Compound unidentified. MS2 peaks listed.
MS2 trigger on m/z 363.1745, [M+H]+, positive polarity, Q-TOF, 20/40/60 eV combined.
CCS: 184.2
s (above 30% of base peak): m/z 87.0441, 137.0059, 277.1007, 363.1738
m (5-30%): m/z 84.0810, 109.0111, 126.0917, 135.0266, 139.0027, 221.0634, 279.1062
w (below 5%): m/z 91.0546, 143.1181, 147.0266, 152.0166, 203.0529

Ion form [M+H]+; neutral M computed as 363.1745 - 1.0073 = 362.1672.
My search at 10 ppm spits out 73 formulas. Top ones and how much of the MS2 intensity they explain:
C12H26N8OS2 +0.3 ppm, 82%
C19H26N2O3S +2.2 ppm, 98%
C13H27N6O2PS +5.1 ppm, 94%
Going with C19H26N2O3S here - most fragments fit it, +2.2 ppm off, RDBE 8.
Fragment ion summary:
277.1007 C14H17N2O2S+, loss of C5H10O
137.0059 C7H5OS+, loss of C12H22N2O2
126.0917 C7H12NO+, loss of C12H15NO2S
109.0111 C6H5S+, loss of C13H22N2O3
84.0810 C5H10N+, loss of C14H17NO3S; tetrahydropyridinium (piperidine type)
Fragments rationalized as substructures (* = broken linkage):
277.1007 *Sc1ccccc1C(=O)NC1CCN(C(C)=O)CC1
137.0059 *Sc1ccccc1C(*)=O
126.0917 *C1CCN(C(C)=O)CC1
109.0111 *Sc1ccccc1*
Identified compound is N-(1-acetylpiperidin-4-yl)-2-{[(oxolan-2-yl)methyl]sulfanyl}benzamide; C19H26N2O3S; CC(=O)N1CCC(NC(=O)c2ccccc2SCC2CCCO2)CC1
